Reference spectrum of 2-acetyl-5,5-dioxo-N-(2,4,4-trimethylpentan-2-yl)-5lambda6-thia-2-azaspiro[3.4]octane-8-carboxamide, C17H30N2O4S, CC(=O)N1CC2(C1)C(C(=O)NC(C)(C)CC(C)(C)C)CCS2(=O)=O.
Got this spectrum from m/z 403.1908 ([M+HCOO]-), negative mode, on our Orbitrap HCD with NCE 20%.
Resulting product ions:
MAJOR, 30-100% | 357.1849 [C17H29N2O4S-]
MODERATE, 5-30% | 44.9977 / 291.2073 [C17H27N2O2-] / 293.2228 [C17H29N2O2-]
MINOR, 0-5% | 64.9697 [HO2S-]
